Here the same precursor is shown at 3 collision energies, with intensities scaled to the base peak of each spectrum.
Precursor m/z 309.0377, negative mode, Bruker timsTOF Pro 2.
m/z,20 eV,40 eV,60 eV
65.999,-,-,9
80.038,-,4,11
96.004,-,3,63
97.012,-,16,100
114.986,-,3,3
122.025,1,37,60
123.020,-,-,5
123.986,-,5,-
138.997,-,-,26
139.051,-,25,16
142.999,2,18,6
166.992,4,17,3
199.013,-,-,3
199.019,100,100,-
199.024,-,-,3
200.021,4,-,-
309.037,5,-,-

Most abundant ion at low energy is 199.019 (C7H7N2O3S-); at high energy it is 97.012 (C5H5S-).
{"adduct": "[M-H]-", "formula": "C13H14N2O3S2", "smiles": "COC(=O)c1c(SCCc2cccs2)nc(=O)[nH]c1C"}
